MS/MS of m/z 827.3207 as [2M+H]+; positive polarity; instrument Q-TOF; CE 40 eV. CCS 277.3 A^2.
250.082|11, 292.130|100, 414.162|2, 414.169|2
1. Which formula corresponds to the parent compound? C21H23N3O6
2. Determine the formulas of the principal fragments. 292.130 C14H18N3O4+, 250.082 C11H12N3O4+
3. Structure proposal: CC1=C(C(=O)OC(C)C)C(c2ccc3c(c2)OCO3)c2c(n(C)c(=O)n(C)c2=O)N1
